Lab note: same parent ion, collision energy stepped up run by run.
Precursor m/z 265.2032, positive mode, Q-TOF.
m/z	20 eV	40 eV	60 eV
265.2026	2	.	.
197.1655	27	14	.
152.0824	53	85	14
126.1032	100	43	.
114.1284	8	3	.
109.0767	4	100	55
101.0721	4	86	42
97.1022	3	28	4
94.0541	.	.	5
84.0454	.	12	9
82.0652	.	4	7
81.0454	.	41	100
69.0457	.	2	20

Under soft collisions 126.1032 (C6H12N3+) leads; under hard collisions 81.0454 (C4H5N2+) leads.
1. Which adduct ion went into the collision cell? [M+H]+
2. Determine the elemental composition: C14H24N4O
3. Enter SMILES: CC(Cn1cccn1)NC(=O)NC1CCCCC1C
